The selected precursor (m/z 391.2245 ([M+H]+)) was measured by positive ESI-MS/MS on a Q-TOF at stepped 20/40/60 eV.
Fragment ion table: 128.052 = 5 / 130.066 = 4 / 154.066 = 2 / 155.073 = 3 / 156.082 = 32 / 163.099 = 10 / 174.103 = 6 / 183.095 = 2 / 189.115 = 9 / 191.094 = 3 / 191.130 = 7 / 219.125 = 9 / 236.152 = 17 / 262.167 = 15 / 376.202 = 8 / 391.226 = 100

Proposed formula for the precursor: C22H27N6O+. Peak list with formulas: 262.167 C13H20N5O+, 236.152 C11H18N5O+, 189.115 C10H13N4+, 163.099 C8H11N4+, 156.082 C11H10N+. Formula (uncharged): C22H26N6O. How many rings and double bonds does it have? 13. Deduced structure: n1c(C(N)=O)nc(C)c(C)c1N1CCC(NC(C)c2nccc3ccccc23)C1.
